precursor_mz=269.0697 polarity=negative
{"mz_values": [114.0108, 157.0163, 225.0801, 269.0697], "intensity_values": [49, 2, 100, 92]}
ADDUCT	[M-H]-
NEUTRAL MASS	270.0771
CANDIDATE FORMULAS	C12H15ClN2O3 (-0.5 ppm), C9H16ClFN2O4 (-4.8 ppm), C12H18Cl2F2 (+6.0 ppm), C13H18O2S2 (+8.0 ppm); 30 CHNOPSFCl formulas within 10 ppm
FORMULA	C12H15ClN2O3
PRECURSOR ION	C12H14ClN2O3-
GROUPS	carboxylic acid, amide, pyrrolidine, aryl chloride
SMILES	Cn1cc(Cl)cc1C(=O)N1CCC(C)(C(=O)O)C1
INSTRUMENT	Bruker timsTOF Pro 2
COLLISION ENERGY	20 eV
CCS	230.2
